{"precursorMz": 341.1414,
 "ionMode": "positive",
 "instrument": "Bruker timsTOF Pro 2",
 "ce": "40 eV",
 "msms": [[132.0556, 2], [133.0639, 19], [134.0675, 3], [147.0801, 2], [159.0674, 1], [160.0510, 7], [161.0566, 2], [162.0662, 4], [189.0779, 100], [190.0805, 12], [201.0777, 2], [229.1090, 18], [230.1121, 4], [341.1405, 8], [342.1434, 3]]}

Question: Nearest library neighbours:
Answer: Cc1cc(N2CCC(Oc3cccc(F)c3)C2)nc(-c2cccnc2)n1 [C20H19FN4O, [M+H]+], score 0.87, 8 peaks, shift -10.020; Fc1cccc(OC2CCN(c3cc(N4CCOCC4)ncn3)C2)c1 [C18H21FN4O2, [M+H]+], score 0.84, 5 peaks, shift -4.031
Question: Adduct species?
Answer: [M+H]+
Question: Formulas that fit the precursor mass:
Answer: C18H17FN4O2 (+1.7 ppm), C13H18ClFN8 (+4.2 ppm), C13H20N6O3S (+7.0 ppm), C15H27ClFO3P (-8.6 ppm), C20H20O5 (+9.0 ppm); 61 CHNOPSFCl formulas within 10 ppm
Question: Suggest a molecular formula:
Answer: C18H17FN4O2
Question: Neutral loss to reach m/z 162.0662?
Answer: C10H10FNO
Question: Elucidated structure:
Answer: Cn1cnc2cc(C(=O)N3CCC(Oc4ccc(F)cc4)C3)cnc21
Question: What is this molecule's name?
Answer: 3-(4-fluorophenoxy)-1-{3-methyl-3H-imidazo[4,5-b]pyridine-6-carbonyl}pyrrolidine
